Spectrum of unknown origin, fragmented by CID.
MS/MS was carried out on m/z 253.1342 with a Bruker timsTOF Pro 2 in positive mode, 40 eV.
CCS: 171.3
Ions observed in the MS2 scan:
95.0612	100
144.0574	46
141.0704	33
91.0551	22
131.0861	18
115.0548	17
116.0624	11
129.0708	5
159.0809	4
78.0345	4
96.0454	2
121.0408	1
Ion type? [M+H]+. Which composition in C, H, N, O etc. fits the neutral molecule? C16H16N2O. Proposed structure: CC1C(C(=O)Nc2ccncc2)C1c1ccccc1.
